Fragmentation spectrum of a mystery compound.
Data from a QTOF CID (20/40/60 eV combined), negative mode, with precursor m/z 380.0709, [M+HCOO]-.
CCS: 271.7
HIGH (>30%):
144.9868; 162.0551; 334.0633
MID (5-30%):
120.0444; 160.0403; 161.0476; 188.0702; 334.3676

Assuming [M+HCOO]-, what neutral mass results? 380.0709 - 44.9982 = 335.0727 Da.
Mass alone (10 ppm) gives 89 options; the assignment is C17H15ClFNO3, error +0.7 ppm, RDBE 10.
Fragments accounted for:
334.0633 C17H14ClFNO3-, loss of formic acid from the adduct (CH2O2)
188.0702 C11H10NO2-, loss of C7H6ClFO3
162.0551 C9H8NO2-, loss of C9H8ClFO3
160.0403 C9H6NO2-, loss of C9H10ClFO3
144.9868 C6H3ClFO-, loss of C12H13NO4
120.0444 C7H6NO-, loss of C11H10ClFO4
Annotated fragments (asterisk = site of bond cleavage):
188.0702 *CCOc1ccc2c(c1)NC(=O)CC2
162.0551 *Oc1ccc2c(c1)NC(=O)CC2
160.0403 *Oc1ccc2c(c1)NC(=O)CC2
144.9868 *Oc1ccc(F)cc1Cl
Final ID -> O=C1CCc2ccc(OCCOc3ccc(F)cc3Cl)cc2N1 | C17H15ClFNO3
